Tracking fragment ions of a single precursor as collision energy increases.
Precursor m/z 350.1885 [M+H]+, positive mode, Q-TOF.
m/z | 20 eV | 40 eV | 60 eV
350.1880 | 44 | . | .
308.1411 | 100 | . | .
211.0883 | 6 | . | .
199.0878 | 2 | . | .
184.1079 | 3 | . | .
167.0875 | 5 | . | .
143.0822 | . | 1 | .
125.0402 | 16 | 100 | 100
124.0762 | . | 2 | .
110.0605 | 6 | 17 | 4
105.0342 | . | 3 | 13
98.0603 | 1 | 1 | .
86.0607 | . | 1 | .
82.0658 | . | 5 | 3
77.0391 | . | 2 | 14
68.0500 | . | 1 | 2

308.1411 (C15H19FN3O3+) is most intense at low collision energy but is overtaken by 125.0402 (C7H6FO+) at high collision energy.
Q: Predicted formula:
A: C18H24FN3O3
Q: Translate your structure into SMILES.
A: Cc1noc(C)c1CN(C)C(=O)NCc1ccc(OC(C)C)c(F)c1
